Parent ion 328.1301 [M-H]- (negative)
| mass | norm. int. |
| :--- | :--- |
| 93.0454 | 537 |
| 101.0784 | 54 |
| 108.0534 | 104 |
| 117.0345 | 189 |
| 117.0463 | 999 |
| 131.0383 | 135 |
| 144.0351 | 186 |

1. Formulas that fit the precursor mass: C17H19N3O4 (-0.5 ppm), C8H18F3N9S (+4.8 ppm), C11H21F2N3O6 (-7.5 ppm), C12H25FNO6P (-9.0 ppm), C10H19ClF3N7 (+9.5 ppm); 47 CHNOPSFCl formulas within 10 ppm
2. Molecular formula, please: C17H19N3O4
3. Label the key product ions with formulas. 144.0351 C8H4N2O-, 117.0463 C7H5N2-
4. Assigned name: 3-(1-{4-oxo-4H-pyrido[1,2-a]pyrimidine-3-carbonyl}piperidin-3-yl)propanoic acid
5. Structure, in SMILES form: O=C(O)CCC1CCCN(C(=O)c2cnc3ccccn3c2=O)C1
6. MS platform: Bruker timsTOF Pro 2
7. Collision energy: 60 eV
8. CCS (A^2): 183.1
